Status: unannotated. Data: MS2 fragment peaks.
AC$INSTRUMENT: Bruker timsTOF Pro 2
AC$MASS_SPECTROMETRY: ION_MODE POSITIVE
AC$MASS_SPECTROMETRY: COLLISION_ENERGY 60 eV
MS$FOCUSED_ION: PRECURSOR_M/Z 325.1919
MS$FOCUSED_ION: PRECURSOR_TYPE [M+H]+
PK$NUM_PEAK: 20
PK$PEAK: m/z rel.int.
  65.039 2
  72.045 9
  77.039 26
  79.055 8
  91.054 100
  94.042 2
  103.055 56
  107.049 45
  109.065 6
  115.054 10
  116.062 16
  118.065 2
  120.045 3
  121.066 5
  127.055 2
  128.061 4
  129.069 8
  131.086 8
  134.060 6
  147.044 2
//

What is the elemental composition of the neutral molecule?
C20H24N2O2
What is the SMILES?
CNC(=O)COc1ccccc1CNCC1(c2ccccc2)CC1
Structure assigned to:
N-methyl-2-[2-({[(1-phenylcyclopropyl)methyl]amino}methyl)phenoxy]acetamide
